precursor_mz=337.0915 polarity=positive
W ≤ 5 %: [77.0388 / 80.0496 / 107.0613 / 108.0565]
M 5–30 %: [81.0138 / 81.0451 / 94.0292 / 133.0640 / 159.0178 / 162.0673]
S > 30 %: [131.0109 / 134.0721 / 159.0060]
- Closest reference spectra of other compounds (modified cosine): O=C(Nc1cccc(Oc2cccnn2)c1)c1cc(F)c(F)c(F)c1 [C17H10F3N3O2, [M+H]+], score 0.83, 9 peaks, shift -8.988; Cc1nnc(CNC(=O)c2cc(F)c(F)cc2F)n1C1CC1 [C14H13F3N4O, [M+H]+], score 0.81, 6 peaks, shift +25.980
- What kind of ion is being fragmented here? [M+H]+
- Monoisotopic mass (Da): 336.0834
- Neutral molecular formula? C15H11F3N4O2
- Fragment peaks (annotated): 159.0060 C7H2F3O+; 131.0109 C6H2F3+; 81.0451 C4H5N2+
- Give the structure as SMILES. O=C(NCCc1nnc(-c2ccco2)[nH]1)c1c(F)ccc(F)c1F
- Which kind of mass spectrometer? Bruker timsTOF Pro 2
- Which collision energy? 60 eV
- CCS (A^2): 170.9
